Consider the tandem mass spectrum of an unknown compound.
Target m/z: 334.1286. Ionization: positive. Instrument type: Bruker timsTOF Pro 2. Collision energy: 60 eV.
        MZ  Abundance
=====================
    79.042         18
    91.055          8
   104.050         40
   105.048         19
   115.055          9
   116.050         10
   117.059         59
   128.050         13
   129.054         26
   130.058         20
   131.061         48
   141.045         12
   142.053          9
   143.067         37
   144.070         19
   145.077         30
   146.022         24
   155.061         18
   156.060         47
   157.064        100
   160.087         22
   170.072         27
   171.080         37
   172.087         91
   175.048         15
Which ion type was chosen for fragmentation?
[M+H]+
What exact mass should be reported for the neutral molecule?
333.1201
State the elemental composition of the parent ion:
C16H15F3N5+
Top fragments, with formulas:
172.087 C10H10N3+; 171.080 C10H9N3+; 157.064 C9H7N3+
Provide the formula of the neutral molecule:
C16H14F3N5
Equivalents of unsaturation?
11
Annotation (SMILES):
c1cc(-c2nn(C)cc2CNc2cc(C(F)(F)F)ccn2)ccn1
